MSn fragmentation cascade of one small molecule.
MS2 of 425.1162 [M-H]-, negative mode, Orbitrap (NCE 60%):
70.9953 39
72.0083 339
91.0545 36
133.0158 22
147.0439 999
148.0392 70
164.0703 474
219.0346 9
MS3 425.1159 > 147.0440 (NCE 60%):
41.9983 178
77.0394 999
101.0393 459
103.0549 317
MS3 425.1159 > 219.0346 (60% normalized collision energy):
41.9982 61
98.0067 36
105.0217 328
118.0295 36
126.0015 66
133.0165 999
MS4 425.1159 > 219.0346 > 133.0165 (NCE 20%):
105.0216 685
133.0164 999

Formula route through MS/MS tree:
C22H21N2O5S- -(C13H14N2O3S)-> C9H7O2-
1. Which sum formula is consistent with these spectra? C22H22N2O5S
2. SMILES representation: COc1cccc(-c2nc(CC(=O)NC(Cc3ccccc3)C(=O)O)cs2)c1OC
